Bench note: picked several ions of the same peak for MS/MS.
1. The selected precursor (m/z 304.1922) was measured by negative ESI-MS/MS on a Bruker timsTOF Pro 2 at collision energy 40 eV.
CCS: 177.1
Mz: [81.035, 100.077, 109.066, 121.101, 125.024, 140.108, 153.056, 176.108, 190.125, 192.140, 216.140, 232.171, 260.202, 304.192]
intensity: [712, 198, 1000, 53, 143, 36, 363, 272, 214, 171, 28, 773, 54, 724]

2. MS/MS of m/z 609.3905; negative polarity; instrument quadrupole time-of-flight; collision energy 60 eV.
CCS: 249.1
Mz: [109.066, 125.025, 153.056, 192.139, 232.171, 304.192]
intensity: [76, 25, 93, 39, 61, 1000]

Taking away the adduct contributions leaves 305.1995 from 304.1922 as [M-H]-; 305.1989 from 609.3905 as [2M-H]-.
What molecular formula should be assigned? C18H27NO3
What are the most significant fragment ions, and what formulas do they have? from the [M-H]- precursor, 232.171 C15H22NO-, 176.108 C11H14NO-, 153.056 C8H9O3-, 109.066 C7H9O-, 81.035 C5H5O-
Compound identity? 2-[1-(2-{2-azaspiro[5.5]undec-8-en-2-yl}-2-oxoethyl)cyclobutyl]acetic acid
Any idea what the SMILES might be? O=C(O)CC1(CC(=O)N2CCCC3(CC=CCC3)C2)CCC1
